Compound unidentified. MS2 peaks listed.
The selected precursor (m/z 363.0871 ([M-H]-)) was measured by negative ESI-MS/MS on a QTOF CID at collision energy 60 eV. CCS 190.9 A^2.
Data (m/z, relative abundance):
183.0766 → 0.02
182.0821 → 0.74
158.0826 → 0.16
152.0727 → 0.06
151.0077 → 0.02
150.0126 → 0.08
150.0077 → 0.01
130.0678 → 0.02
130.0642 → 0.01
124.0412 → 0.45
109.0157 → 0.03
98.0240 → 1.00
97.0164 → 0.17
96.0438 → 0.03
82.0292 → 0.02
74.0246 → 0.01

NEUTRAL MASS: 364.0938
PRECURSOR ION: C16H16ClN4O4-
FRAGMENTS: 158.0826 C7H12NO3-; 152.0727 C8H10NO2-; 124.0412 C6H6NO2-; 98.0240 C4H4NO2-
FORMULA: C16H17ClN4O4
RDBE: 10
GROUPS: carboxylic acid, amide, benzene ring, aryl chloride
SMILES: O=C(O)CN(C(=O)c1cn(-c2ccccc2Cl)nn1)C1CCOCC1
